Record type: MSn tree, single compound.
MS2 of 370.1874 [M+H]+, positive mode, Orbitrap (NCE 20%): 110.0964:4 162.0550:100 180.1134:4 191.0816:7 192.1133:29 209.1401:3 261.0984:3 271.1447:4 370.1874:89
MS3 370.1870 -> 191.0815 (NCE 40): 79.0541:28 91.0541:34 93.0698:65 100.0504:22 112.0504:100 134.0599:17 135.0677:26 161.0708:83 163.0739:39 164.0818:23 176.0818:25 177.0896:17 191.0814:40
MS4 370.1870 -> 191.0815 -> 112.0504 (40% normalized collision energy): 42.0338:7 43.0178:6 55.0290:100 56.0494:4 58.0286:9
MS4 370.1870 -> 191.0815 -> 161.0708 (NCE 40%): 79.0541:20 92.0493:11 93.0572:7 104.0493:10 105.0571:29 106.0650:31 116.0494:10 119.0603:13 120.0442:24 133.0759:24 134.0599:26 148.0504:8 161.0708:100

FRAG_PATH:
C19H24N5O3+ -(C9H13N3O)-> C10H11N2O2+ -(CH2O)-> C9H9N2O+
Q: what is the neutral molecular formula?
C19H23N5O3
Report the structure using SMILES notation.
Cn1c(C2C(C3CC3)CCN2C(=O)c2cnc3c(c2)CCOC3)n[nH]c1=O
